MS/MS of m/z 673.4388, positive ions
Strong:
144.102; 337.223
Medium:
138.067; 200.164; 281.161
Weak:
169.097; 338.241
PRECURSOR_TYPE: [2M+H]+. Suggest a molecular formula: C17H28N4O3. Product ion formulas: 337.223 C17H29N4O3+, 200.164 C11H22NO2+, 144.102 C7H14NO2+. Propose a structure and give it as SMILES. Cc1cc(NC(=O)N2CC(C(=O)OC(C)(C)C)CCC2C)n(C)n1. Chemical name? tert-butyl 1-[(1,3-dimethyl-1H-pyrazol-5-yl)carbamoyl]-6-methylpiperidine-3-carboxylate. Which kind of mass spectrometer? Bruker timsTOF Pro 2. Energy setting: 40 eV. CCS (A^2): 276.8.
